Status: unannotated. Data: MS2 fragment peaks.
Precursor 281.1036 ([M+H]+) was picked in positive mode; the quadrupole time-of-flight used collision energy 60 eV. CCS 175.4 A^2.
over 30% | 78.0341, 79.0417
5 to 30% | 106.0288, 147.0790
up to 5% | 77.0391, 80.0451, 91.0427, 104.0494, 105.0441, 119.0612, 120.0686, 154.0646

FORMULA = C15H12N4O2
SMILES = Cn1cnc(-c2cccc(OC(=O)c3ccncc3)c2)n1
